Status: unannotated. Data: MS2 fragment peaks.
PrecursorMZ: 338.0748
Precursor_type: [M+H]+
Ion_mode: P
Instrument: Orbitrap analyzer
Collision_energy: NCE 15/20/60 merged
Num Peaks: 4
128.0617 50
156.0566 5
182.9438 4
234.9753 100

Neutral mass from [M+H]+: 338.0748 - 1.0073 = 337.0675 Da.
Allowing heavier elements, C16H20BrNO2 fits at -0.6 ppm (RDBE 7).
Sub-formulas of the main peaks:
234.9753 C11H8BrO+, loss of C5H13NO
156.0566 C11H8O+, loss of C5H13BrNO
128.0617 C10H8+, loss of C6H13BrNO2
Portions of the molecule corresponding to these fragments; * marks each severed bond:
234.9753 *Cc1ccc(-c2ccc(Br)cc2)o1
156.0566 *Cc1ccc(-c2ccc(*)cc2)o1
Note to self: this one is CCOCCCNCc1ccc(-c2ccc(Br)cc2)o1, C16H20BrNO2.
